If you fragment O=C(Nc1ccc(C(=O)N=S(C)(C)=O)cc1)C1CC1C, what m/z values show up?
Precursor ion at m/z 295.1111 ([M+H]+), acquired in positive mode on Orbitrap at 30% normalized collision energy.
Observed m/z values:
peak_list = [
    (120.0441, 100),
    (202.0863, 78),
    (120.0112, 14),
    (83.0489, 4),
    (121.0281, 4),
    (79.0209, 2),
    (295.1122, 2)
]
